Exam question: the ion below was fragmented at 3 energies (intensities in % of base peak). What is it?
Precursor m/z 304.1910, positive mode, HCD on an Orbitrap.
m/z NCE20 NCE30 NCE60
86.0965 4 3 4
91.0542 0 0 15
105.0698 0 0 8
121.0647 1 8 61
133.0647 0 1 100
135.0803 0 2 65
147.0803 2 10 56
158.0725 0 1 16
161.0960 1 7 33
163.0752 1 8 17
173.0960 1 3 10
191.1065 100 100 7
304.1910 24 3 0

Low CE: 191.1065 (C12H15O2+) most intense. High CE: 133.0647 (C9H9O+) most intense.
ADDUCT: [M+H]+
FRAGMENTS: 191.1065 C12H15O2+, 173.0960 C12H13O+, 163.0752 C10H11O2+, 161.0960 C11H13O+, 158.0725 C11H10O+, 147.0803 C10H11O+, 135.0803 C9H11O+, 133.0647 C9H9O+
FORMULA: C18H25NO3
CLASS: Benzenoids > Benzene and substituted derivatives
SMILES: COc1ccc(C2(C(=O)N3CCCCC3)CCOCC2)cc1
NAME: [4-(4-methoxyphenyl)oxan-4-yl]-piperidin-1-ylmethanone
